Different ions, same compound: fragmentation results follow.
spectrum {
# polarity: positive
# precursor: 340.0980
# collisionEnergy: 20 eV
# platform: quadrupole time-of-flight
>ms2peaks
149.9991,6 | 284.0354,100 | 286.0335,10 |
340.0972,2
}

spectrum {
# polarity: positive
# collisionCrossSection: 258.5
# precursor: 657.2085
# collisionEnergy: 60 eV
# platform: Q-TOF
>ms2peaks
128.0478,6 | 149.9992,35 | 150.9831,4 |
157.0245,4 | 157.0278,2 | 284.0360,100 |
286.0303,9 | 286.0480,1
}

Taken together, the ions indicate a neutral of 317.1088 from 340.0980 as [M+Na]+; 317.1096 from 657.2085 as [2M+Na]+.
Elemental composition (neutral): C17H19NO3S. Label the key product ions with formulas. from the [M+Na]+ precursor, 284.0354 C13H11NNaO3S+; 149.9991 C5H5NNaOS+. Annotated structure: CC(C)(C)OC(=O)C(NC(=O)c1cccs1)c1ccccc1.
